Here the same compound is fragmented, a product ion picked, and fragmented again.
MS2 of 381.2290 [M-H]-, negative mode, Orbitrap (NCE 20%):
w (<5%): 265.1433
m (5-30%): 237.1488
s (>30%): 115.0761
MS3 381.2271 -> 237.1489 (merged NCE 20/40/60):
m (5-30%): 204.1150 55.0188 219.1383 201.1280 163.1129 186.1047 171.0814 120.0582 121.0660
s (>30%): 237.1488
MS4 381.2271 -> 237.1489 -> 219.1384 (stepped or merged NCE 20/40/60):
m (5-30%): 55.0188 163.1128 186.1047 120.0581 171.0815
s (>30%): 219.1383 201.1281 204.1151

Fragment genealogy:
C21H33O6- -(C7H12O3)-> C14H21O3- -(H2O)-> C14H19O2-
{"formula": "C21H34O6", "class": "Organoheterocyclic compounds / Naphthofurans", "smiles": "CCCCCC(=O)OC1C=C2COC(O)C2(O)C2(C)C(O)CCC(C)(C)C12", "name": "(1,9,9b-trihydroxy-6,6,9a-trimethyl-3,5,5a,7,8,9-hexahydro-1H-benzo[e][2]benzofuran-5-yl) hexanoate"}
